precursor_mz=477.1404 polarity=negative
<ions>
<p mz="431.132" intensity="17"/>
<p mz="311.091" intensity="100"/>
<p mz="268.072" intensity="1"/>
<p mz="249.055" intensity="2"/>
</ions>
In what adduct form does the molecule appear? [M+HCOO]-. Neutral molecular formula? C22H24O9. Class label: Benzenoids > Anthracenes. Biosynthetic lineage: Polyketides / Polycyclic aromatic polyketides / Anthraquinones and anthrones. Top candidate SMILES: c1(OC)c(O)ccc2c1C(=O)c1c(O)cc(C)cc1C2C1OC(CO)C(O)C(O)C1O. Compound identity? Homonataloin B. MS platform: Orbitrap ID-X. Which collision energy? 20% (normalized).
